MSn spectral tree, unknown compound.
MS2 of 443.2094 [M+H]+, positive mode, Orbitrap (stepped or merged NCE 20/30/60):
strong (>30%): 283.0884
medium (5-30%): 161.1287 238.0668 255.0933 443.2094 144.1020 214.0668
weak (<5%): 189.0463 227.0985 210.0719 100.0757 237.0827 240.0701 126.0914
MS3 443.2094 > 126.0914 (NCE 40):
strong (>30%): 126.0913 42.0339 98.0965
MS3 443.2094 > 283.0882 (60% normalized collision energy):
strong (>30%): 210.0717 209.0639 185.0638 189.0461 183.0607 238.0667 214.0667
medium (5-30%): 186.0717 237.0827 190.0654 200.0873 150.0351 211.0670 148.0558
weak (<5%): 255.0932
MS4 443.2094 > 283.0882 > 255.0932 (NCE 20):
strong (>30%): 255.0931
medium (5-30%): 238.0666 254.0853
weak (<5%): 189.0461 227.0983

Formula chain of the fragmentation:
C23H28FN4O4+ -(C16H16FN3O3)-> C7H12NO+
C23H28FN4O4+ -(C7H16N2O2)-> C16H12FN2O2+ -(CO)-> C15H12FN2O+
Formula: C23H27FN4O4
Smiles: Cc1[nH]c(C=C2C(=O)Nc3ccc(F)cc32)c(C)c1C(=O)NCC(O)CN1CCOCC1
